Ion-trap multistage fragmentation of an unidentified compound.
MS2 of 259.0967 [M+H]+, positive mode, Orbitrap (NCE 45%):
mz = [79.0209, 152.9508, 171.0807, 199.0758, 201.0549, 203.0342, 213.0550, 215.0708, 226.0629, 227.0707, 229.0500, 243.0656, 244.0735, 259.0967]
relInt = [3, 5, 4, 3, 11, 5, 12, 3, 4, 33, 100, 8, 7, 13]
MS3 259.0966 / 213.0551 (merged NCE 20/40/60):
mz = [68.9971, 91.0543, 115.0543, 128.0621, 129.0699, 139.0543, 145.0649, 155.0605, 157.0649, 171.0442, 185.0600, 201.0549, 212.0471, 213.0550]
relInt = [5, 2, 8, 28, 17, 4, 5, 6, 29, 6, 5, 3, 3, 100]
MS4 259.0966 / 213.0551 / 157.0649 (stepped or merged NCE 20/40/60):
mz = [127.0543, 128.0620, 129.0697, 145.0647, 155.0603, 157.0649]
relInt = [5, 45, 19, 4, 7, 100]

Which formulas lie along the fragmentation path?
C15H15O4+, minus C2H6O gives C13H9O3+, minus C2O2 gives C11H9O+
Molecular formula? C15H14O4
What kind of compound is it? Coumarins and derivatives / Pyranocoumarins
Connectivity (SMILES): COc1c2c(cc3oc(=O)ccc13)OC(C)(C)C=C2
Which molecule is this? Xanthoxyletin
